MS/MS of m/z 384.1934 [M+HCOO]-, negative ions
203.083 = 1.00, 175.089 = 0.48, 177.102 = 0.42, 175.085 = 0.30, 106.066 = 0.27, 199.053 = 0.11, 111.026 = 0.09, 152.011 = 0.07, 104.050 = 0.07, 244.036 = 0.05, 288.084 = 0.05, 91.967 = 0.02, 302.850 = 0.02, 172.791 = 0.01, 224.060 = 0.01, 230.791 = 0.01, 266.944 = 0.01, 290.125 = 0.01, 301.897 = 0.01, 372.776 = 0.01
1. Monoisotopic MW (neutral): 339.1947
2. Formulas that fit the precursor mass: C11H27FN7O2P (+1.2 ppm), C20H25N3O2 (+1.5 ppm), C17H26FN3O3 (-1.8 ppm), C13H30N3O5P (+8.5 ppm), C18H24F3N3 (+8.7 ppm); 29 CHNOPSFCl formulas within 10 ppm
3. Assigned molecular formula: C20H25N3O2
4. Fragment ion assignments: 203.083 C11H11N2O2-, 199.053 C11H7N2O2-, 177.102 C10H13N2O-, 175.089 C10H11N2O-, 106.066 C7H8N-
5. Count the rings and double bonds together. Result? 10
6. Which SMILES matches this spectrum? CCNC(=O)c1cccc(CNC(=O)NCc2ccc(CC)cc2)c1
7. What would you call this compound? N-ethyl-3-[({[(4-ethylphenyl)methyl]carbamoyl}amino)methyl]benzamide
8. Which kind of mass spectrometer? Bruker timsTOF Pro 2
9. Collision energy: 40 eV
10. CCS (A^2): 195.5
